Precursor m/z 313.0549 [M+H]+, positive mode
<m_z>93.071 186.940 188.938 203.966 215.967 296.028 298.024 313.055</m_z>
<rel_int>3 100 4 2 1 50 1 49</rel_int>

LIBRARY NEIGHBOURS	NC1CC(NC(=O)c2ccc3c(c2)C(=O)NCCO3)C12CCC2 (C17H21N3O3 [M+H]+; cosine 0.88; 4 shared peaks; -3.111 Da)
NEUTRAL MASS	312.0473
FORMULA	C13H17BrN2O2
PRECURSOR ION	C13H18BrN2O2+
FRAGMENTS	296.028 C13H15BrNO2+; 186.940 C6H4BrO2+
NEUTRAL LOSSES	H3N (ammonia) to 296.028
SMILES	Cc1cc(C(=O)N2CC(N)C3(CCC3)C2)oc1Br
INSTRUMENT	Bruker timsTOF Pro 2
COLLISION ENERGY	20 eV
CCS	164.2
